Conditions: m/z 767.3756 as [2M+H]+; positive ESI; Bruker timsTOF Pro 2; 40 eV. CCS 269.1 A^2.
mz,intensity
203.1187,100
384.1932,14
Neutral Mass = 383.1845
Formula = C21H25N3O4
Fragments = 384.1932 C21H26N3O4+, 203.1187 C12H15N2O+
Smiles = COc1ccc(OC)c(NC(=O)C(C)Nc2cccc(N3CCCC3=O)c2)c1
